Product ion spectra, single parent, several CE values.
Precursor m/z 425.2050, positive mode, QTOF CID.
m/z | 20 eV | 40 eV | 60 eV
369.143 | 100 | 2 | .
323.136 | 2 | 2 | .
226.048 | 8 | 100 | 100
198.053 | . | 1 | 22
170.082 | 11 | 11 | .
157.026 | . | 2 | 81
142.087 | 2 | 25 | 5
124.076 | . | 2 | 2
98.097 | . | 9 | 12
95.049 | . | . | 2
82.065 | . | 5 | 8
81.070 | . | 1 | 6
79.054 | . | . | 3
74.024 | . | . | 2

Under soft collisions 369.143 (C18H20F3N2O3+) leads; under hard collisions 226.048 (C11H7F3NO+) leads.
adduct	[M+H]+
fragments	369.143 C18H20F3N2O3+; 226.048 C11H7F3NO+; 198.053 C10H7F3N+; 170.082 C8H12NO3+; 142.087 C7H12NO2+; 98.097 C6H12N+
formula	C22H27F3N2O3
smiles	Cn1c(C(=O)N2CCC(C)(C(=O)OC(C)(C)C)CC2)cc2cc(C(F)(F)F)ccc21
